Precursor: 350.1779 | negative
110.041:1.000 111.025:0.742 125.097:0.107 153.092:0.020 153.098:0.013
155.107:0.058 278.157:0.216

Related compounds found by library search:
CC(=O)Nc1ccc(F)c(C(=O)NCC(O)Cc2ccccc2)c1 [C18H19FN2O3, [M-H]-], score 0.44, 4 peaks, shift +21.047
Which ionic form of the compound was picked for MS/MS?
[M-H]-
Candidate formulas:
C19H26FNO4 (+1.7 ppm), C9H24F3N7O4 (+2.8 ppm), C17H31F2NS2 (-4.0 ppm); 34 CHNOPSFCl formulas within 10 ppm
State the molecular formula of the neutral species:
C19H26FNO4
Give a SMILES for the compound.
CC(Oc1cccc(F)c1)C(=O)NCC1CCC2(CCOCC2)C1O
Instrument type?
Bruker timsTOF Pro 2
Collision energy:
40 eV
Collision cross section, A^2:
182.1
